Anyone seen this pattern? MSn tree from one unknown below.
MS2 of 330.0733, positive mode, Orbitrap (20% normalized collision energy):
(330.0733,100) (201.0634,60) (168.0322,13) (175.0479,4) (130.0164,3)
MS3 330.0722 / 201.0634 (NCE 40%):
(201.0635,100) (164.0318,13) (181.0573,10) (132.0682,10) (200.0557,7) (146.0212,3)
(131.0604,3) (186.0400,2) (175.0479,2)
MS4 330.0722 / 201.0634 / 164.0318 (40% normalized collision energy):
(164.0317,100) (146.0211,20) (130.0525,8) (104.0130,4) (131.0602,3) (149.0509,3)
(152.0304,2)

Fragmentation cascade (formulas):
C13H12ClF3N5+, minus C4H4ClN3 gives C9H8F3N2+, minus FH4N gives C9H4F2N+
1. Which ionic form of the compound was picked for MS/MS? [M+H]+
2. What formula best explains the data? C13H11ClF3N5
3. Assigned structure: FC(F)(F)c1ccnc(N2CC(Nc3ncc(Cl)cn3)C2)c1
